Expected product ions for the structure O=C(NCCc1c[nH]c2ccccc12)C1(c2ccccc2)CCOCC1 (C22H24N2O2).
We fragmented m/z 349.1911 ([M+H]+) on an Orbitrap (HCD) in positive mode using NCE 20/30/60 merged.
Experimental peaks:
High (> 30 %) at m/z 349.191,161.096,144.081,131.085,91.054.
Mid (5–30 %) at m/z 143.086,128.062,117.070,105.070,103.054.
Low (≤ 5 %) at m/z 206.118,143.073,115.054,83.049.
